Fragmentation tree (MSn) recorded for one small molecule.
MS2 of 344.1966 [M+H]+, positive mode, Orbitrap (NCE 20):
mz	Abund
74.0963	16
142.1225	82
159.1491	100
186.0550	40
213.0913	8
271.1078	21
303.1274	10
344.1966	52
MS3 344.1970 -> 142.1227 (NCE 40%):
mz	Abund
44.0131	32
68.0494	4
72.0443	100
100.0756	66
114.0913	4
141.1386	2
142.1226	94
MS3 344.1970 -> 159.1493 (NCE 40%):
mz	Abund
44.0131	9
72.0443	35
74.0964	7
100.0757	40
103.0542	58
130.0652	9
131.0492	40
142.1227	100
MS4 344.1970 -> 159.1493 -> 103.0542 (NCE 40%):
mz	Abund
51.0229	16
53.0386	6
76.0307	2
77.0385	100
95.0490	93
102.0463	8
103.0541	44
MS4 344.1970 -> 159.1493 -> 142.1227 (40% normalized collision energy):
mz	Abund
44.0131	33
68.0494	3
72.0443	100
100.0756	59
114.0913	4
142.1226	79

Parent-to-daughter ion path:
C19H26N3O3+ -(C11H10N2O2)-> C8H16NO+
C19H26N3O3+ -(C11H7NO2)-> C8H19N2O+ -(H12N2O)-> C8H7+
C19H26N3O3+ -(C11H7NO2)-> C8H19N2O+ -(H3N)-> C8H16NO+
FORMULA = C19H25N3O3
SMILES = CCN(CC)C(=O)CCCNC(=O)Cc1cc2ccccc2c(=O)[nH]1
NAME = N,N-diethyl-4-[2-(1-oxo-1,2-dihydroisoquinolin-3-yl)acetamido]butanamide
